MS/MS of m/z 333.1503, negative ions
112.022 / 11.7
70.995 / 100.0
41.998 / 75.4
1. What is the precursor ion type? [M-H]-
2. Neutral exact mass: 334.1576
3. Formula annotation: C15H22N6OS
4. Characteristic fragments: 41.998 = cyanate
5. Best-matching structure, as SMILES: CCNc1cc(NCCNC(=O)c2sc(C)nc2C)nc(C)n1
6. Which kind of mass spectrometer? Orbitrap ID-X
7. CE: 60% (normalized)
